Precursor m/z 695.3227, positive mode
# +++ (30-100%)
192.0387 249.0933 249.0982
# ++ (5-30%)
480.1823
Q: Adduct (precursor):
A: [2M+H]+
Q: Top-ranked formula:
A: C14H20F3N5O2
Q: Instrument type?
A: Bruker timsTOF Pro 2
Q: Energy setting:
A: 60 eV
Q: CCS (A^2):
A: 252.6
